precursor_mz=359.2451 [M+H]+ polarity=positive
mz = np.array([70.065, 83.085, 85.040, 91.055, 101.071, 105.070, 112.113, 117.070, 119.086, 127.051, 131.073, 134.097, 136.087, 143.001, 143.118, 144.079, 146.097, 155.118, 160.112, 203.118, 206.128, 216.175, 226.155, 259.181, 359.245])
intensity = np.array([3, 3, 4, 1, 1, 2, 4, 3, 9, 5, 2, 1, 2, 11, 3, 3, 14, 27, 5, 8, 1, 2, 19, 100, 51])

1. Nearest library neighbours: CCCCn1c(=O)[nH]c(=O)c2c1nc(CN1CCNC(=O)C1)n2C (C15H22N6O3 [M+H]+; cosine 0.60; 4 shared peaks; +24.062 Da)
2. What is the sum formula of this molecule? C20H30N4O2
3. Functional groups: amide; tertiary amine; urea; benzene ring
4. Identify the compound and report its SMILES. C(=O)(NC(CN1CCc2ccccc2C1)C(C)(C)C)N1CC(C(N)=O)C1
5. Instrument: Bruker timsTOF Pro 2
6. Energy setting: 20/40/60 eV combined
7. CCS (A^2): 188.6
